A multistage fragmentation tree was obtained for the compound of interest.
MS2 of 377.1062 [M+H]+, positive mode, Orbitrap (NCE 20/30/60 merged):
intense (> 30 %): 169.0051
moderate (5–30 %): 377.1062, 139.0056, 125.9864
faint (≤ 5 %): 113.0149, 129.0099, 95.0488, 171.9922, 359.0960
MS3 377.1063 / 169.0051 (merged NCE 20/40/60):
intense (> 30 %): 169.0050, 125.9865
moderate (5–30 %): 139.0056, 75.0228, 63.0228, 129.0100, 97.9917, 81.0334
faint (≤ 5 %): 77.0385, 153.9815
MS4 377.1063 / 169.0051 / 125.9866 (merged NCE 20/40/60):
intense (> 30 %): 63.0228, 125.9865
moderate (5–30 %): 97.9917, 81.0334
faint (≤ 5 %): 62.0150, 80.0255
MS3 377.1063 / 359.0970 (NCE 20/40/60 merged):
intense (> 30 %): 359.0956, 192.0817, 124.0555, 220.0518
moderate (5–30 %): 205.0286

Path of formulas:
C19H19ClFN2O3+, minus C11H13FN2O gives C8H6ClO2+, minus C2H3O gives C6H3ClO+
C19H19ClFN2O3+, minus H2O gives C19H17ClFN2O2+
FORMULA	C19H18ClFN2O3
SMILES	c1cc(OC)c(C(=O)NCC2CC(=O)N(c3ccc(F)cc3)C2)cc1Cl
